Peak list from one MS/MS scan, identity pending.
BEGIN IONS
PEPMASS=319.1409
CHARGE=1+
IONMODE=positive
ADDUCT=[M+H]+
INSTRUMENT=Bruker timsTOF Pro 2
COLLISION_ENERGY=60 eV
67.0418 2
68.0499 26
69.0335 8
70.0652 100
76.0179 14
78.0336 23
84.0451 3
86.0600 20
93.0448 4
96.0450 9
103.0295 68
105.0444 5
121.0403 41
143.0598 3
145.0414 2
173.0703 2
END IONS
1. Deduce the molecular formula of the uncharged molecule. C15H18N4O4
2. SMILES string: N#Cc1ccc(OC2CCN(C(=O)NCCCC(=O)O)C2)nc1
